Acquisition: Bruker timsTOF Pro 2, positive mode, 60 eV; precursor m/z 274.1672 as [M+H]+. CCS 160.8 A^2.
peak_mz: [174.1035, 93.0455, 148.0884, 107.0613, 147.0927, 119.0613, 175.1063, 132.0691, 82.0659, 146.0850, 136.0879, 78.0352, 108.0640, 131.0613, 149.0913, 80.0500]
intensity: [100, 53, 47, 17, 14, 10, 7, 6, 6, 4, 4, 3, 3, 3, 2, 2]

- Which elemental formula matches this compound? C14H19N5O
- PRECURSOR_FORMULA: C14H20N5O+
- Which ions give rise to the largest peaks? 174.1035 C10H12N3+; 148.0884 C8H10N3+; 93.0455 C5H5N2+
- Predicted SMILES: COC1CC(c2ncc[nH]2)N(c2nc(C)cc(C)n2)C1
